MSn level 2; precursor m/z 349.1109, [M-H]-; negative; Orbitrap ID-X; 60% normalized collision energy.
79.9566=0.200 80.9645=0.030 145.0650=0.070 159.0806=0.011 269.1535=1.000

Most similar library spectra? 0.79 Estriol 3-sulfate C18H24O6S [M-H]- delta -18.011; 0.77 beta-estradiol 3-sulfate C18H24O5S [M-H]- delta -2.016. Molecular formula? C18H22O5S. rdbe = 8. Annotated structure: C1(=O)CCC2C3CCc4cc(OS(=O)(=O)O)ccc4C3CCC12C. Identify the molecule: Estrone sulfate. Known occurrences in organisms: Homo sapiens.
